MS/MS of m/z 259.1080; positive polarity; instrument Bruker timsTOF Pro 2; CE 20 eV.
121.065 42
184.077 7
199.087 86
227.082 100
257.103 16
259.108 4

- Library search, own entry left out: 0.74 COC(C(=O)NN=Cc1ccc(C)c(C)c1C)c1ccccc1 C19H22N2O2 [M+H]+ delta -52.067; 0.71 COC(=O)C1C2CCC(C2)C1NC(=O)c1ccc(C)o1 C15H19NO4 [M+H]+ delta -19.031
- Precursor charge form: [M+H]+
- Which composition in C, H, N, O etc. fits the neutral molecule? C14H14N2O3
- Assign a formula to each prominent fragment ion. 227.082 C13H11N2O2+, 199.087 C12H11N2O+, 121.065 C8H9O+
- Best-matching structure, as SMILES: Oc1ccncc1NC(=O)C(OC)c1ccccc1
